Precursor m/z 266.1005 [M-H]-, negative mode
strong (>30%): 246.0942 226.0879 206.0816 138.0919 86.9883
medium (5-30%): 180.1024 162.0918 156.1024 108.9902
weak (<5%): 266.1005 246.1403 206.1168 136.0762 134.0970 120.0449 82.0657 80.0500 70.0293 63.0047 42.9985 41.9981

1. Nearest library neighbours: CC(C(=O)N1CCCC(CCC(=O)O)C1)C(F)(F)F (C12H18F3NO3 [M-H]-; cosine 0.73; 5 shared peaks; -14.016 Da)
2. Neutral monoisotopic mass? 267.1082
3. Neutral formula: C11H16F3NO3
4. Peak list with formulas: 246.0942 C11H14F2NO3-, 226.0879 C11H13FNO3-, 206.0816 C11H12NO3-, 180.1024 C10H14NO2-, 162.0918 C10H12NO-, 156.1024 C8H14NO2-, 138.0919 C8H12NO-, 108.9902 C3F3O-
5. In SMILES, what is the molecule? O=C(O)CCC1CCCN(C(=O)CC(F)(F)F)C1
6. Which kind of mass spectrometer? Orbitrap ID-X
7. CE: NCE 15/20/60 merged
